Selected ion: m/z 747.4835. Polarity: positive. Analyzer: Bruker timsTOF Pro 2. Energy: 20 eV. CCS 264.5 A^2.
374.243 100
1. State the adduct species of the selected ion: [2M+H]+
2. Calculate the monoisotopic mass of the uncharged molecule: 373.2365
3. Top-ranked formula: C21H31N3O3
